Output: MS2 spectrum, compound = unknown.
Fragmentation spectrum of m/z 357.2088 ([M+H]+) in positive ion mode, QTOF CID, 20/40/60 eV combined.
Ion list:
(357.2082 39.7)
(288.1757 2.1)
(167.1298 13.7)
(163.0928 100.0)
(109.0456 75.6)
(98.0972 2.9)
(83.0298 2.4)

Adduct [M+H]+ -> M = 357.2088 - 1.0073 = 356.2015 Da
formula_candidates=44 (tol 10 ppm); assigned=C20H25FN4O; error=+0.8 ppm; rdbe=10
Peak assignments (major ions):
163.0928 C11H12F+, loss of C9H14N4O
109.0456 C7H6F+, loss of C13H20N4O; fluorobenzyl
Solution: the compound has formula C20H25FN4O and SMILES C1CCCC1(C(=O)N1CCCC(Cn2cncn2)C1)c1ccc(F)cc1.
